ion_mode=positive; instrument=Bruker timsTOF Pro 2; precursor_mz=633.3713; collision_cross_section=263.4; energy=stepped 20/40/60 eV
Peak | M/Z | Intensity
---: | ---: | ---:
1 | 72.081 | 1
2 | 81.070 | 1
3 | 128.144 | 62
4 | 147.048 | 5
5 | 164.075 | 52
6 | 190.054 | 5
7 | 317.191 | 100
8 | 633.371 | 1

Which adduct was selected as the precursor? [2M+H]+. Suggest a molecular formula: C15H28N2O3S. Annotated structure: CC1CCC(NC(=O)NC2CC2CC(C)(C)C)CS1(=O)=O.
